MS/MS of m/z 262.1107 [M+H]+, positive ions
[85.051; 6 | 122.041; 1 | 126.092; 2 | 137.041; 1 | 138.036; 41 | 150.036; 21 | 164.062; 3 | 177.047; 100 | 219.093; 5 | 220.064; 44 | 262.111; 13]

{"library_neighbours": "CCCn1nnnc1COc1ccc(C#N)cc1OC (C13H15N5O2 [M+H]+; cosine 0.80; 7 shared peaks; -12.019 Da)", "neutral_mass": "261.1026", "candidate_formulas": "C12H12FN5O (+3.2 ppm), C12H20FNS2 (+5.0 ppm), C12H15N5S (-5.3 ppm), C15H11N5 (+7.6 ppm); 18 CHNOPSFCl formulas within 10 ppm", "formula": "C12H12FN5O", "smiles": "CCCn1nnnc1COc1ccc(C#N)c(F)c1", "name": "2-fluoro-4-[(1-propyl-1H-1,2,3,4-tetrazol-5-yl)methoxy]benzonitrile", "instrument": "Bruker timsTOF Pro 2", "collision_energy": "20 eV", "ccs": "166.4"}
